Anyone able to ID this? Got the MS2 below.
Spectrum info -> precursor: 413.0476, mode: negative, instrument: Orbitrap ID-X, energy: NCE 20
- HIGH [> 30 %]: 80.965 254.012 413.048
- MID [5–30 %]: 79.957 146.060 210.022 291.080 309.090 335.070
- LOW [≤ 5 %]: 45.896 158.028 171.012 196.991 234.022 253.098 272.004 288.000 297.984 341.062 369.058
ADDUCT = [M-H]-
FORMULA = C16H18N2O7S2
SMILES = CC1(C)SC2C(NC(=O)C(c3ccccc3)S(=O)(=O)O)C(=O)N2C1C(=O)O
NAME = Sulbenicillin
